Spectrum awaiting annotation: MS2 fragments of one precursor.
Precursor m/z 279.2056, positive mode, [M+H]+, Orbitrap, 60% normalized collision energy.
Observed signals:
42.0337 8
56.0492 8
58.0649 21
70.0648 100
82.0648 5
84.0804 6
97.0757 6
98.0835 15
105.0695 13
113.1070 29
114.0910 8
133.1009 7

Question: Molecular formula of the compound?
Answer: C16H26N2O2
Question: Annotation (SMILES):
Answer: OC(COc1cccc(C)c1C)CN1CCN(C)CC1
